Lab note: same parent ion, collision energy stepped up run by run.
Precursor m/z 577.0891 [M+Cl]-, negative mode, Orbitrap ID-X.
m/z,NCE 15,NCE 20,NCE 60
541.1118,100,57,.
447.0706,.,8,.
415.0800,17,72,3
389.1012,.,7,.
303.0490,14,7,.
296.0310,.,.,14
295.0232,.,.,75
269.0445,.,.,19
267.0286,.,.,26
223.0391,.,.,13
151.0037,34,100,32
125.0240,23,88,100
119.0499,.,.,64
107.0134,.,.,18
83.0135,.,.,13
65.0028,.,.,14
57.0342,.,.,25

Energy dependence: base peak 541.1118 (C30H21O10-) at low CE -> 125.0240 (C6H5O3-) at high CE.
Question: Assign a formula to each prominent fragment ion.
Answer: 541.1118 C30H21O10-; 269.0445 C15H9O5-; 223.0391 C14H7O3-; 151.0037 C7H3O4-; 125.0240 C6H5O3-; 119.0499 C8H7O-; 107.0134 C6H3O2-; 57.0342 C3H5O-
Question: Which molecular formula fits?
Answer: C30H22O10
Question: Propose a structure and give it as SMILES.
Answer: O=C1CC(c2ccc(O)cc2)Oc2c1c(O)cc(O)c2C1C(=O)c2c(O)cc(O)cc2OC1c1ccc(O)cc1
Question: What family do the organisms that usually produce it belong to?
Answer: Clusiaceae
